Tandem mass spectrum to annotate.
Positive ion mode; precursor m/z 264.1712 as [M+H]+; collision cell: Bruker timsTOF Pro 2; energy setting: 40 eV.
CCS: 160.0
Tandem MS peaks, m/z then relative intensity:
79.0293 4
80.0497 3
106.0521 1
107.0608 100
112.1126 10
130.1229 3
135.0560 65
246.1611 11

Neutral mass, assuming [M+H]+: 264.1712 - 1.0073 = 263.1639 Da.
7 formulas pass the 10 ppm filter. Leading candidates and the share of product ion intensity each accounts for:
C14H21N3O2 +2.1 ppm, 99%
C9H22ClN7 +5.3 ppm, 38%
C7H18FN9O +7.9 ppm, 8%
Peak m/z 246.1611 is consistent with C14H20N3O+, a subformula of C14H21N3O2 but not of C9H22ClN7.
C14H21N3O2 (+2.1 ppm, RDBE 6) gives the best fit to the product ions.
Formulas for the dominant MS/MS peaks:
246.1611 C14H20N3O+, loss of water (H2O)
135.0560 C7H7N2O+, loss of C7H15NO
112.1126 C7H14N+, loss of C7H8N2O2
107.0608 C6H7N2+, loss of C8H15NO2
79.0293 C4H3N2+, loss of C10H19NO2
Q: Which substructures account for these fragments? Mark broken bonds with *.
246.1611 *CC1CCCCCN1C(=O)CCc1cnccn1
135.0560 *C(=O)CCc1cnccn1
112.1126 *CC1CCCCCN1*
107.0608 *CCc1cnccn1
What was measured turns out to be O=C(CCc1cnccn1)N1CCCCCC1CO, i.e. C14H21N3O2.
